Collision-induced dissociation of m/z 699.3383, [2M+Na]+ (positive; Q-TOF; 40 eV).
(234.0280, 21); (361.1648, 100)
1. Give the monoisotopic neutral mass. 338.1743
2. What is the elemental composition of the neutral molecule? C19H22N4O2
3. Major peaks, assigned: 234.0280 C11H5N3NaO2+
4. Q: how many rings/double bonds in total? 11
5. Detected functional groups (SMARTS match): amide, benzene ring, pyrazole, pyrimidine
6. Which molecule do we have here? N-cyclopropyl-N-(3-methylbutyl)-5-oxo-1H,5H-pyrazolo[1,5-a]quinazoline-3-carboxamide
7. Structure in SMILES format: CC(C)CCN(C(=O)c1c[nH]n2c1nc(=O)c1ccccc12)C1CC1
